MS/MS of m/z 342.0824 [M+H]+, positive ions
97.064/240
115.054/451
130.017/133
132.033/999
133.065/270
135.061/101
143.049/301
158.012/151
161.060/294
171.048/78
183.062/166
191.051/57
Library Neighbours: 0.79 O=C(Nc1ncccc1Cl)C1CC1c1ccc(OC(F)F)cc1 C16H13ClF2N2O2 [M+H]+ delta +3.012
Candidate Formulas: C7H12F5N5O5 (-2.2 ppm), C15H14ClF2N3O2 (+2.5 ppm), C15H16FNO5S (+5.3 ppm), C14H16ClN3O5 (-8.0 ppm), C13H8FN9O2 (-9.9 ppm); 90 CHNOPSFCl formulas within 10 ppm
Formula: C15H14ClF2N3O2
Precursor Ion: C15H15ClF2N3O2+
Fragments: 143.049 C10H7O+; 132.033 C4H7ClN3+; 115.054 C9H7+
Smiles: Cn1cc(Cl)c(NC(=O)C2CC2c2ccc(OC(F)F)cc2)n1
Instrument: Bruker timsTOF Pro 2
Collision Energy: 40 eV
Ccs: 183.3
